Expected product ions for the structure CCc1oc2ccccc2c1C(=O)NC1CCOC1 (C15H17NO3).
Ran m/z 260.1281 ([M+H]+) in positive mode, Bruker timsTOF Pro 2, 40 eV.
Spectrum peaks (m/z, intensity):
strong (>30%): 173.0598 [C11H9O2+]
medium (5-30%): 115.0561 [C9H7+] 117.0702 [C9H9+] 130.0420 [C9H6O+] 145.0651 [C10H9O+] 158.0353 [C10H6O2+]
weak (<5%): 144.0809 [C10H10N+] 148.0856 170.0592 [C11H8NO+] 174.0573 [C10H8NO2+]
CCS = 232.9
